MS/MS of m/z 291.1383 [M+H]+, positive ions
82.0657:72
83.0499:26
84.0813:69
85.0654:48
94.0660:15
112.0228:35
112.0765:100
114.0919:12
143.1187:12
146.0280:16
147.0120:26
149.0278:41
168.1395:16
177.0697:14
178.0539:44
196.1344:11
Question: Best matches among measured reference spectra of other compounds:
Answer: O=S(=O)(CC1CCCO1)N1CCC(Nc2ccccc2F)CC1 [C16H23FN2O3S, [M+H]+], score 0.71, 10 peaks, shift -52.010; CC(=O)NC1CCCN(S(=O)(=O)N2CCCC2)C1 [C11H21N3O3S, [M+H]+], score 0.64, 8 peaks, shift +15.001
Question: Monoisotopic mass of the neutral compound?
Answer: 290.1300
Question: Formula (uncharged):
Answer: C12H22N2O4S
Question: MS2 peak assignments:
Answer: 112.0765 C6H10NO+, 84.0813 C5H10N+, 82.0657 C5H8N+
Question: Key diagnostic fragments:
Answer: 84.0813 = tetrahydropyridinium (piperidine type)
Question: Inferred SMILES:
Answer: CNC(=O)C1CCN(S(=O)(=O)CC2CCCO2)CC1
Question: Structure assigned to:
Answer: N-methyl-1-[(oxolan-2-yl)methanesulfonyl]piperidine-4-carboxamide
Question: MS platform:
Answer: Bruker timsTOF Pro 2
Question: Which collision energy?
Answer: 40 eV
Question: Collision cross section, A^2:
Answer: 159.8
